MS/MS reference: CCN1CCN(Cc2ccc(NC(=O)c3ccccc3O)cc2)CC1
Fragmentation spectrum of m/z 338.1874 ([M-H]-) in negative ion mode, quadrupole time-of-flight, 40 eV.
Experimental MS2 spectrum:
mz_array = [92.027,93.034,104.050,120.022,218.166,225.080,338.189]
intensity_array = [7.4,11.6,5.0,9.8,3.2,100.0,31.6]
CCS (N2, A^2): 195.8
